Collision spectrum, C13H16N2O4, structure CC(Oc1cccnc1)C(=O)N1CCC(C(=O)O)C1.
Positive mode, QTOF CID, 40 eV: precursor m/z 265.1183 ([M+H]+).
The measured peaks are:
96.0445, 100 (C5H6NO+); 142.0867, 57 (C7H12NO2+); 98.0601, 17 (C5H8NO+); 116.0707, 10 (C5H10NO2+); 96.0811, 8 (C6H10N+); 68.0495, 6 (C4H6N+); 110.0605, 6 (C6H8NO+); 114.0544, 5 (C5H8NO2+); 70.0653, 5 (C4H8N+); 124.0763, 3 (C7H10NO+); 78.0333, 3 (C5H4N+)
